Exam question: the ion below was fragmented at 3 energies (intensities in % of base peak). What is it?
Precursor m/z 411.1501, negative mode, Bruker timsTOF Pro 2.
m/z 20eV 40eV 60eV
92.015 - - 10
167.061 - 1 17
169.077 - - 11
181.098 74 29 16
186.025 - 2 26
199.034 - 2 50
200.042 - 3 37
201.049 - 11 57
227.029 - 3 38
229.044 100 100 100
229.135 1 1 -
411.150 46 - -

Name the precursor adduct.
[M-H]-
What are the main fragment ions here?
229.044 C12H9N2OS-; 227.029 C12H7N2OS-; 201.049 C11H9N2S-; 200.042 C11H8N2S-; 199.034 C11H7N2S-; 181.098 C9H13N2O2-
Molecular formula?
C21H24N4O3S
Connectivity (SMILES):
CNC(=O)C1(NC(=O)c2sc3nc(-c4ccco4)nc(C)c3c2C)CCCCC1
